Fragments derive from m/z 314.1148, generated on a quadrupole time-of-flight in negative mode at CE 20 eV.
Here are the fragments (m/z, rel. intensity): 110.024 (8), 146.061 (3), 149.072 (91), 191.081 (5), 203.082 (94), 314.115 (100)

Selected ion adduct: [M-H]-. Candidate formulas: C16H17N3O4 (+0.5 ppm), C9H17N9O2S (-1.6 ppm), C17H13N7 (-3.7 ppm); 44 CHNOPSFCl formulas within 10 ppm. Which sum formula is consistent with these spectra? C16H17N3O4. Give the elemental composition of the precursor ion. C16H16N3O4-. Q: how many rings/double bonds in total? 10. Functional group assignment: amide; benzene ring; furan. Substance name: 3-{3-[(furan-2-yl)formamido]propanamido}-N-methylbenzamide. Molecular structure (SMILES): O=C(NCCC(=O)Nc1cccc(C(=O)NC)c1)c1ccco1.
